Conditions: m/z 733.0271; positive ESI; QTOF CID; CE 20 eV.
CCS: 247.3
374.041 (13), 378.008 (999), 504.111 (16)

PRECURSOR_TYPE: [2M+Na]+
Mass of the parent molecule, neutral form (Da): 355.0184
Determine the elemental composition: C14H13NO6S2
Annotated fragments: 378.008 C14H13NNaO6S2+
